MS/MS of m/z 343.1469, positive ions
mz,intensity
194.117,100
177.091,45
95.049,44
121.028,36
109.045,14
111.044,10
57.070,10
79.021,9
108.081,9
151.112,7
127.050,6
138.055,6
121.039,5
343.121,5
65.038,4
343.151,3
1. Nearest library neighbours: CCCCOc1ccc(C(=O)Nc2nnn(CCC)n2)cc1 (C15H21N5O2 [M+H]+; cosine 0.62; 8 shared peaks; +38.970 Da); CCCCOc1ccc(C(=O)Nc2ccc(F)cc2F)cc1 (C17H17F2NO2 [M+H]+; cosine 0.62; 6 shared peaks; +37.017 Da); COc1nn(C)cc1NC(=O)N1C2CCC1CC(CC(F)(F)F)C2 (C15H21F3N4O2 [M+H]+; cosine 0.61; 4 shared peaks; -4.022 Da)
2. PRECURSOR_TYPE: [M+H]+
3. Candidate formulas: C19H22N2O2S (-1.7 ppm), C20H23O3P (+3.3 ppm), C27H18 (-3.6 ppm), C14H25F3N2S2 (-4.4 ppm), C10H21F2N6O3P (+4.5 ppm); 31 CHNOPSFCl formulas within 5 ppm
4. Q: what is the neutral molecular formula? C19H22N2O2S
5. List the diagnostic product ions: 57.070 = butyl cation
6. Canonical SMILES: CCCCOc1cccc(C(=O)NC(=S)Nc2ccc(C)cc2)c1
7. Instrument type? Orbitrap ID-X
8. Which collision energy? stepped or merged NCE 20/30/60
